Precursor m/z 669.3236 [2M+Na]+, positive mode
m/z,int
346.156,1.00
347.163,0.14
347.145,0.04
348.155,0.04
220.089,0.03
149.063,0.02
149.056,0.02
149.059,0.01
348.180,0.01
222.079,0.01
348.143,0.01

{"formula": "C16H25N3O2S", "smiles": "O=C(CCC1CCCO1)Nc1nnc(CC2CCCCC2)s1", "instrument": "Bruker timsTOF Pro 2", "collision_energy": "60 eV", "ccs": "267.2"}
